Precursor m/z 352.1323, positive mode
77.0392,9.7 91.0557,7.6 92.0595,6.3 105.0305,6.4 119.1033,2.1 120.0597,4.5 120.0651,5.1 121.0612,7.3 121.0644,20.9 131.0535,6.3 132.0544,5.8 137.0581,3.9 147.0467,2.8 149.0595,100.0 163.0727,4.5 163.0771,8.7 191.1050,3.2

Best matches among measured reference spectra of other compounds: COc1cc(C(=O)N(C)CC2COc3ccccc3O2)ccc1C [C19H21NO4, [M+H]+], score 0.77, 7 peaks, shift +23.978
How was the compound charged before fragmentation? [M+Na]+
What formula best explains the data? C19H20FNO3
Precursor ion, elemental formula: C19H20FNNaO3+
Exercise: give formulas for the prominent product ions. 149.0595 C9H9O2+; 132.0544 C7H9NaO+; 121.0644 C8H9O+; 105.0305 C5H6NaO+
Give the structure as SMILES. CC(C)C(NC(=O)c1ccccc1F)c1ccc2c(c1)OCCO2
Can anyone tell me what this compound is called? N-[1-(2,3-dihydro-1,4-benzodioxin-6-yl)-2-methylpropyl]-2-fluorobenzamide
MS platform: Bruker timsTOF Pro 2
Which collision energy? 60 eV
Collision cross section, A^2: 184.8
